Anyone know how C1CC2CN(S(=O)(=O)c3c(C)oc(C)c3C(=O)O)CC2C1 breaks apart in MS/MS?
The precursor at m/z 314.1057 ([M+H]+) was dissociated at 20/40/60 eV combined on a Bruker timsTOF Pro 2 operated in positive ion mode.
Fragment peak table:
314.1059/11|296.0956/100|187.0067/67|150.9853/9|110.0972/13|109.0893/8|95.0860/5
